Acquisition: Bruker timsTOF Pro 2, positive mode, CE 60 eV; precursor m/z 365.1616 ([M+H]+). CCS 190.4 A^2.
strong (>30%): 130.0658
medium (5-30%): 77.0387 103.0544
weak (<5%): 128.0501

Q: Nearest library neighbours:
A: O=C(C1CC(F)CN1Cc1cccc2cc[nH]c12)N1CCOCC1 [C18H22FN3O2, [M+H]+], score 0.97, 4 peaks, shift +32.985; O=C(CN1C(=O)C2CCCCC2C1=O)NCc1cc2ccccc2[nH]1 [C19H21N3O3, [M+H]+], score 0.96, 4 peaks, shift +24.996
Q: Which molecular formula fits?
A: C20H20N4O3
Q: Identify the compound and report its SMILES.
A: CCN(Cc1ccc2[nH]ccc2c1)C(=O)Nc1ccc2c(c1)OCC(=O)N2
